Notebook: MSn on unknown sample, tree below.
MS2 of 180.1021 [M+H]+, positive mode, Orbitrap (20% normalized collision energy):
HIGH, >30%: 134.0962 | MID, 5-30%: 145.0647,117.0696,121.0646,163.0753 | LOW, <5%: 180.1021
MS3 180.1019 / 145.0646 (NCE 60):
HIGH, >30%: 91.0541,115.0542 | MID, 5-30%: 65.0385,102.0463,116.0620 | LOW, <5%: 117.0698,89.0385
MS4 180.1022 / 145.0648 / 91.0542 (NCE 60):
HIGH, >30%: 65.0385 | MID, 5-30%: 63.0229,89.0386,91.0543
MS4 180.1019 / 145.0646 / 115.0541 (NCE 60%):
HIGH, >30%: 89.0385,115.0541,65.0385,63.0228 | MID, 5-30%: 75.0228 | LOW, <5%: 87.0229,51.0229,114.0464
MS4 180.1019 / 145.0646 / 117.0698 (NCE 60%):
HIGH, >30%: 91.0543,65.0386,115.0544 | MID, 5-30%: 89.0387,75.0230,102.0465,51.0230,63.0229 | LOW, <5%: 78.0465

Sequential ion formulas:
C10H14NO2+, minus H5NO gives C10H9O+, minus C3H2O gives C7H7+
C10H14NO2+, minus H5NO gives C10H9O+, minus CH2O gives C9H7+
C10H14NO2+, minus H5NO gives C10H9O+, minus CO gives C9H9+
Assigned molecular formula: C10H13NO2. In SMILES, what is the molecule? Cc1ccc(CC(N)C(=O)O)cc1.
